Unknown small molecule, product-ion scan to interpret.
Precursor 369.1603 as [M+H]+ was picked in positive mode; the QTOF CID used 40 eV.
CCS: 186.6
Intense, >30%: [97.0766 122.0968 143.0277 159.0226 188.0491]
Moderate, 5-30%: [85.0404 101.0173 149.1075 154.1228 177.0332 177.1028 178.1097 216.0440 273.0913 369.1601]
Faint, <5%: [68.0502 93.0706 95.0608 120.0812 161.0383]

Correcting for [M+H]+, the parent compound comes out at 369.1603 - 1.0073 = 368.1530 Da.
At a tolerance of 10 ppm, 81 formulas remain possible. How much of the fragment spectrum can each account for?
C13H25FN4O5S +0.1 ppm, 97%
C12H23F2N6O3P -1.9 ppm, 94%
C16H24N4O4S +3.3 ppm, 100%
best_formula=C16H24N4O4S ppm_error=+3.3 rdbe=7
Sub-formulas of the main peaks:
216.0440 C7H10N3O3S+, loss of C9H15NO
188.0491 C6H10N3O2S+, loss of C10H15NO2
177.1028 C10H13N2O+, loss of C6H12N2O3S
143.0277 C5H7N2OS+, loss of C11H18N2O3
122.0968 C8H12N+, loss of C8H13N3O4S
101.0173 C3H5N2S+, loss of C13H20N2O4
97.0766 C5H9N2+, loss of C11H16N2O4S
The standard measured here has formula C16H24N4O4S and structure COC1C2CC3CN(C(=O)CNS(=O)(=O)c4cn(C)c(C)n4)C1C3C2.
